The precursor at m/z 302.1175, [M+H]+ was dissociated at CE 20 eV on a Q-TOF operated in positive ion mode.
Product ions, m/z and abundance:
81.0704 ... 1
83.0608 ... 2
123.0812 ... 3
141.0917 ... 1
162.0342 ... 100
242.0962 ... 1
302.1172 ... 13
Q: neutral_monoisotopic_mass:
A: 301.1096
Q: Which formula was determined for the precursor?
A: C12H20N3O4S+
Q: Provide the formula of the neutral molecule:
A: C12H19N3O4S
Q: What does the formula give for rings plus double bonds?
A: 5
Q: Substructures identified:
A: carboxylic acid, sulfonamide, pyrazole
Q: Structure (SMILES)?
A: Cn1nccc1S(=O)(=O)NC1(CC(=O)O)CCCCC1
